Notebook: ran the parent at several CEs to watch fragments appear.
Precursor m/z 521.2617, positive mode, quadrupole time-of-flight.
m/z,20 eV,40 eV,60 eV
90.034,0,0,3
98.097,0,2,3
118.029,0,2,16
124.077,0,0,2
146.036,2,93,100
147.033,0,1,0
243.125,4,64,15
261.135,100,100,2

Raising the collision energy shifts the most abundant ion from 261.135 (C13H17N4O2+) to 146.036 (C7H4N3O+).
Adduct	[2M+H]+
Formula	C13H16N4O2
Smiles	CCC1(O)CCN(C(=O)c2ccc3[nH]nnc3c2)C1
